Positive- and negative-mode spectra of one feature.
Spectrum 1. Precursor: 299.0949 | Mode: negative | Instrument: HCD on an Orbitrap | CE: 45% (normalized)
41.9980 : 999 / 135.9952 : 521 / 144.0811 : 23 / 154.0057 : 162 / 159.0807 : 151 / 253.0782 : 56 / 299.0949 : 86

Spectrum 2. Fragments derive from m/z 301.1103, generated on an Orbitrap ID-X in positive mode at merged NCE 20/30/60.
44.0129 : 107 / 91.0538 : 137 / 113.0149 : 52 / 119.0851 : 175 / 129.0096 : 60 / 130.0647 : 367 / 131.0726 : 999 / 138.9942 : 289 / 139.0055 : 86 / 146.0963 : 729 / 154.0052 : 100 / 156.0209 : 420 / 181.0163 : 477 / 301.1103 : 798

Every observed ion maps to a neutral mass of 300.1022 from 299.0949 as [M-H]-; 300.1030 from 301.1103 as [M+H]+.
formula	C17H17ClN2O
fragments	from the [M-H]- precursor, 154.0057 C7H5ClNO-, 135.9952 C7H3ClN-, 41.9980 CNO-
smiles	c1(C(=O)NN=Cc2c(C)cc(C)cc2C)cccc(Cl)c1
